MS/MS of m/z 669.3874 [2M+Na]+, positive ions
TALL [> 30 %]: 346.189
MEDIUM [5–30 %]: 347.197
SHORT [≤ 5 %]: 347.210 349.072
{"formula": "C20H25N3O", "precursor_ion": "C40H50N6NaO2+", "rdbe": "10", "instrument": "Bruker timsTOF Pro 2", "collision_energy": "stepped 20/40/60 eV", "ccs": "267.6"}
